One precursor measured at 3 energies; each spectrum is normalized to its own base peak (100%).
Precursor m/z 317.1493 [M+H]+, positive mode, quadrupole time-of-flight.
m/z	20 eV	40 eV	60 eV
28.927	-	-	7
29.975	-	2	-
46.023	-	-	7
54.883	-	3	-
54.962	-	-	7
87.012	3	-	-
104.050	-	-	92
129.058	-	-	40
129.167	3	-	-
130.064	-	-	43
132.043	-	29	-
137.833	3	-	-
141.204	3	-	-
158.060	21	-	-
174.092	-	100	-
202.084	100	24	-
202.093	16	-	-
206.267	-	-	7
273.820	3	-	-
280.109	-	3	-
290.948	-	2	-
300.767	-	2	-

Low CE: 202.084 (C12H12NO2+) most intense. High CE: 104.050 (C7H6N+) most intense.
- Identify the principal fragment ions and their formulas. 202.084 C12H12NO2+; 174.092 C11H12NO+; 158.060 C10H8NO+; 132.043 C8H6NO+; 130.064 C9H8N+; 129.058 C9H7N+; 104.050 C7H6N+
- MolecularFormula: C17H20N2O4
- Identify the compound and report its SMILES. O=C1Nc2ccccc2CC1CCC(=O)N1CCCC1C(=O)O
